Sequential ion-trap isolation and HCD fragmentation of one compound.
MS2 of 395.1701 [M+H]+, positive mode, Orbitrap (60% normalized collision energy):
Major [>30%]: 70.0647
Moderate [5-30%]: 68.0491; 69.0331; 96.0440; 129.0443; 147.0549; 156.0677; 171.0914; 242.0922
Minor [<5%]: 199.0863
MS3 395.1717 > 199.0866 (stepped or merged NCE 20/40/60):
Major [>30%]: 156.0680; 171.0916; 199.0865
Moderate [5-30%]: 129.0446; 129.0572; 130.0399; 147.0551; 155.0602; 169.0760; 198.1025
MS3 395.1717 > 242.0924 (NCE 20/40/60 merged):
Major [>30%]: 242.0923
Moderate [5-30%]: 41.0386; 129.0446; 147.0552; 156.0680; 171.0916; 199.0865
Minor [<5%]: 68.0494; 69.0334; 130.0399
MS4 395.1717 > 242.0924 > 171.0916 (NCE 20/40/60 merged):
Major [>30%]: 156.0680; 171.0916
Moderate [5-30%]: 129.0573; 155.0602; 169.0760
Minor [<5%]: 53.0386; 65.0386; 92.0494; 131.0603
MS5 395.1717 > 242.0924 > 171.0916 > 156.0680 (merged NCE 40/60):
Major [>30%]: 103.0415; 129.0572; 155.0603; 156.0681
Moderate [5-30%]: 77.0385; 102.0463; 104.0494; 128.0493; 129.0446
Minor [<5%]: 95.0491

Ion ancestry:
C21H23N4O4+ -(C9H12N2O3)-> C12H11N2O+
C21H23N4O4+ -(C8H11NO2)-> C13H12N3O2+ -(C2HNO2)-> C11H11N2+ -(CH3)-> C10H8N2+
Formula	C21H22N4O4
Smiles	COc1cccc(NC(=O)N2CCC(Oc3cnc4ccccc4n3)C2)c1OC
Name	N-(2,3-dimethoxyphenyl)-3-(quinoxalin-2-yloxy)pyrrolidine-1-carboxamide
